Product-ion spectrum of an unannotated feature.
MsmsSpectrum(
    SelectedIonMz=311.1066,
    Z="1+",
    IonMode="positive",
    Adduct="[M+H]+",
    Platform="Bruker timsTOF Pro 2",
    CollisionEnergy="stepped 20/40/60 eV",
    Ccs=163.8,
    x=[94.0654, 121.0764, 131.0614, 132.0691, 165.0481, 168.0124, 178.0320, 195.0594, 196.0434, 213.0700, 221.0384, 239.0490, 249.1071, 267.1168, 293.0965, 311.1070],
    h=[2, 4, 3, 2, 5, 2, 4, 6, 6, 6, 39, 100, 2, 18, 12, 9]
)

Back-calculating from [M+H]+, 311.1066 - 1.0073 yields a neutral mass of 310.0993 Da.
Candidates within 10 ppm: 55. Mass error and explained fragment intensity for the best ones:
C8H17F3N2O7 +1.7 ppm, 72%
C14H18N2O4S +1.9 ppm, 92%
C13H20ClFO5 +3.2 ppm, 88%
C12H20FO6P +3.8 ppm, 82%
m/z 94.0654 cannot arise from C13H20ClFO5, but from C14H18N2O4S it is readily C6H8N+.
Fragment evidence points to C14H18N2O4S; deviation +1.9 ppm, 7 rings plus double bonds.
Given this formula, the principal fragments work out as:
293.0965 C14H17N2O3S+, loss of water (H2O)
267.1168 C13H19N2O2S+, loss of carbon dioxide (CO2)
239.0490 C10H11N2O3S+, loss of C4H8O
221.0384 C10H9N2O2S+, loss of C4H10O2
195.0594 C9H11N2OS+, loss of C5H8O3
Bond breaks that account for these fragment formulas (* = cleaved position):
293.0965 *C(=O)c1csc(C2CCN(C(=O)OCC3CC3)CC2)n1
267.1168 *c1csc(C2CCN(C(=O)OCC3CC3)CC2)n1
239.0490 *C(=O)N1CCC(c2nc(C(=O)O)cs2)CC1
221.0384 *C(=O)c1csc(C2CCN(C(*)=O)CC2)n1
These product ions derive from O=C(O)c1csc(C2CCN(C(=O)OCC3CC3)CC2)n1, molecular formula C14H18N2O4S.
